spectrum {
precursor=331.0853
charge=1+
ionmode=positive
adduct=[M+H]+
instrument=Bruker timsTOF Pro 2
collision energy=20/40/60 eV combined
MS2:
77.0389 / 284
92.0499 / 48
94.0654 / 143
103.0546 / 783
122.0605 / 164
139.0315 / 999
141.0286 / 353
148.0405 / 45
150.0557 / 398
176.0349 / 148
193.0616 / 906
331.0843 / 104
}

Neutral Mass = 330.0771
Fragments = 193.0616 C9H9N2O3+, 176.0349 C9H6NO3+, 150.0557 C8H8NO2+, 139.0315 C8H8Cl+, 122.0605 C7H8NO+, 103.0546 C8H7+, 94.0654 C6H8N+, 77.0389 C6H5+
Diagnostic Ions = 77.0389 = phenyl
Formula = C17H15ClN2O3
Groups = amide; lactam; benzene ring; aryl chloride
Smiles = CC(NC(=O)c1ccc2c(c1)NC(=O)CO2)c1cccc(Cl)c1
